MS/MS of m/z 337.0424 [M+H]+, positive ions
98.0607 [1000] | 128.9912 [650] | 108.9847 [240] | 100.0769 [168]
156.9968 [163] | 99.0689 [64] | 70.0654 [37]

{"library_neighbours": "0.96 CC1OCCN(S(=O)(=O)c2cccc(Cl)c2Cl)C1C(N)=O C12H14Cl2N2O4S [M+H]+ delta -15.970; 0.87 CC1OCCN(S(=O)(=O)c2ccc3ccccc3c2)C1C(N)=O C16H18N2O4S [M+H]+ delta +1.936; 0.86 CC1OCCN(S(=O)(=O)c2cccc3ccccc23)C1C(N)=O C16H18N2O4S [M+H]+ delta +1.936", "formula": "C12H14ClFN2O4S", "fragments": "100.0769 C5H10NO+, 99.0689 C5H9NO+, 98.0607 C5H8NO+", "smiles": "C(N)(=O)C1C(C)OCCN1S(=O)(=O)c1ccc(F)c(Cl)c1", "instrument": "Bruker timsTOF Pro 2", "collision_energy": "60 eV", "ccs": "167.5"}
